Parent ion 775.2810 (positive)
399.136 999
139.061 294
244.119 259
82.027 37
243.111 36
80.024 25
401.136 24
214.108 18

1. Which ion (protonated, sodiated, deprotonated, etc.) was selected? [2M+Na]+
2. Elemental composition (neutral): C19H24N2O4S
3. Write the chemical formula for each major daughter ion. 243.111 C12H16N2NaO2+; 82.027 C2H5NNaO+
4. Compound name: N-(1-hydroxypropan-2-yl)-3-(N-phenyl-4-methylbenzenesulfonamido)propanamide
5. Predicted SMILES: Cc1ccc(S(=O)(=O)N(CCC(=O)NC(C)CO)c2ccccc2)cc1
6. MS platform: Bruker timsTOF Pro 2
7. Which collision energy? 60 eV
8. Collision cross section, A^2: 274.8
